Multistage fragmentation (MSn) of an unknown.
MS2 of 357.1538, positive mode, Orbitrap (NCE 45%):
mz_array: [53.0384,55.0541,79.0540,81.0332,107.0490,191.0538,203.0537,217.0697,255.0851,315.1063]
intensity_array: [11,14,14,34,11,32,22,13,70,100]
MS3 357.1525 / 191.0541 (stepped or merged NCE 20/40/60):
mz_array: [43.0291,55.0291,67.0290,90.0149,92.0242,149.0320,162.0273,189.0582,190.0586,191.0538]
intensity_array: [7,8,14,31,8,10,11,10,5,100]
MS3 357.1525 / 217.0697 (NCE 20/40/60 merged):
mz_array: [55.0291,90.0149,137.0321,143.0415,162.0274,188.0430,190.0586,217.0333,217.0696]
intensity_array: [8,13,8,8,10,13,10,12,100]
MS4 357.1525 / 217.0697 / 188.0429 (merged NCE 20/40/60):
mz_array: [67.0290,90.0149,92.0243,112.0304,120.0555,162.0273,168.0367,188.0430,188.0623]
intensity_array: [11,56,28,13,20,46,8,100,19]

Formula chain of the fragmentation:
C16H20F3N4O2+, minus C10H14O2 gives C6H6F3N4+
C16H20F3N4O2+, minus C8H12O2 gives C8H8F3N4+, minus CH3N gives C7H5F3N3+
adduct	[M+H]+
formula	C16H19F3N4O2
smiles	CC1CCN1c1nc(N2CC3C(CC(=O)O)C3C2)cc(C(F)(F)F)n1
name	Ketohexokinase inhibitor 1
